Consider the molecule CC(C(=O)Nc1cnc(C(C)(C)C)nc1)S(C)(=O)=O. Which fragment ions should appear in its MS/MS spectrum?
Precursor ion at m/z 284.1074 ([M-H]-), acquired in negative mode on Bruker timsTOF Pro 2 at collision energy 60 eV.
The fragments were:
strong (>30%): 78.9860 91.9937 107.0167 63.9623 188.0823
medium (5-30%): 73.9835 134.0725 150.1038 204.1145 135.0800 189.0906 77.9773 174.0672 90.9854
weak (<5%): 173.0600 107.0616
Ion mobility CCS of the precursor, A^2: 171.9
